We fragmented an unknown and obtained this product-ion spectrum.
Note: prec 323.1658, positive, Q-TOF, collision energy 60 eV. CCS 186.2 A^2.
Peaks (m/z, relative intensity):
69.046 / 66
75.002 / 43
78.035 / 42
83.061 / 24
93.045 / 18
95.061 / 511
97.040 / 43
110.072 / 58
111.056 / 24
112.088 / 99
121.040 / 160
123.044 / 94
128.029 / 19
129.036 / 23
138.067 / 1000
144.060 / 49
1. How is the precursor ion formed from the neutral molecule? [M+H]+
2. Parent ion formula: C14H23N6OS+
3. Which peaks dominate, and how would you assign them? 138.067 C6H8N3O+, 121.040 C6H5N2O+, 95.061 C5H7N2+
4. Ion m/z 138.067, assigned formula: C6H8N3O+
5. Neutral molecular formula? C14H22N6OS
6. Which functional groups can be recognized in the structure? urea; pyrazole
7. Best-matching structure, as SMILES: CC(C)n1nc(C)c(NC(=O)Nc2nnc(C(C)C)s2)c1C
